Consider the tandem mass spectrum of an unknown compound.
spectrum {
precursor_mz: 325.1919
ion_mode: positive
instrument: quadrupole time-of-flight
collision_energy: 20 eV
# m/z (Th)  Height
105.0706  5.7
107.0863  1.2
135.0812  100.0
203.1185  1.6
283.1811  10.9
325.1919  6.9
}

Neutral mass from [M+H]+: 325.1919 - 1.0073 = 324.1846 Da.
Mass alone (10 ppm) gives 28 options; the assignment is C20H24N2O2, error +2.6 ppm, RDBE 10.
Sub-formulas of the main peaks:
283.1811 C18H23N2O+, loss of ketene (C2H2O)
135.0812 C9H11O+, loss of C11H14N2O
105.0706 C8H9+, loss of C12H16N2O2
The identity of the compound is COc1ccc(C)cc1CN1CCCN(C(C)=O)c2ccccc21, formula C20H24N2O2.
